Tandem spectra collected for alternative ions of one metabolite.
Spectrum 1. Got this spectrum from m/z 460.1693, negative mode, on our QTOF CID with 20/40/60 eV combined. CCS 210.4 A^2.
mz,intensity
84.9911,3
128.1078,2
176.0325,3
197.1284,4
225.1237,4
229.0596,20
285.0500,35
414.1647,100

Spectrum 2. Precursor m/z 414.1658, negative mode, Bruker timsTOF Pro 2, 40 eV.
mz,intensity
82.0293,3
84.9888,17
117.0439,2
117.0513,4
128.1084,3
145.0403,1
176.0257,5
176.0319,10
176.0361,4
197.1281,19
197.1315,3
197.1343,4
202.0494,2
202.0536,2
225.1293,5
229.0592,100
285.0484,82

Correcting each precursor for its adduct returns 415.1711 from 460.1693 as [M+HCOO]-, 415.1731 from 414.1658 as [M-H]-.
Which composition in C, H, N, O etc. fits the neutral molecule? C19H24F3N3O4
Interpreted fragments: from the [M-H]- precursor, 229.0592 C10H8F3N2O-; 176.0319 C10H4F2N-; 117.0513 C6H7F2-; 84.9888 CF3O-; 82.0293 C4H4NO-
Deduced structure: CCC1CN(C(=O)NC2CCN(c3cccc(OC(F)(F)F)c3)C2=O)CC(C)O1
